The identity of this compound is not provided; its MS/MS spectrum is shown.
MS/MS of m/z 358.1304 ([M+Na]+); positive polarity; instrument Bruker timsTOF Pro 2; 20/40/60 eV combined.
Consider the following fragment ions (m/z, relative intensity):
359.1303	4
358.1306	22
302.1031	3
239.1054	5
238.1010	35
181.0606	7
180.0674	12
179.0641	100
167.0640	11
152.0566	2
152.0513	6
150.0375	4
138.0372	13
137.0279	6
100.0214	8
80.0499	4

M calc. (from [M+Na]+): 358.1304 - 22.9892 = 335.1412 Da
Searched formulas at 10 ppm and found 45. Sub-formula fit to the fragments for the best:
C15H21N5O2S -1.2 ppm, 98%
C13H15F2N9 -2.0 ppm, 95%
C13H20F3N5S +6.1 ppm, 98%
C13H26N3O3PS -6.2 ppm, 97%
C9H19FN9O2P +8.5 ppm, 98%
C13H20F3N5S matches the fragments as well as C15H21N5O2S; still, the formula is C15H21N5O2S (-1.2 ppm, RDBE 8).
MS2 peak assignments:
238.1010 C11H16N3OS+, loss of C4H5N2NaO
179.0641 C9H11N2S+, loss of C6H10N3NaO2
167.0640 C8H11N2S+, loss of C7H10N3NaO2
150.0375 C8H8NS+, loss of C7H13N4NaO2
138.0372 C7H8NS+, loss of C8H13N4NaO2
100.0214 C4H6NS+, loss of C11H15N4NaO2
80.0499 C5H6N+, loss of C10H15N4NaO2S
Each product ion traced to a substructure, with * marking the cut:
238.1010 *CN1CCC(NC(C)=O)(c2nc(C)cs2)C1
179.0641 *CN1CCC(*)(c2nc(C)cs2)C1
167.0640 *N1CCC(*)(c2nc(C)cs2)C1
100.0214 *c1nc(C)cs1
Best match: CCc1nc(CN2CCC(NC(C)=O)(c3nc(C)cs3)C2)no1 [C15H21N5O2S]
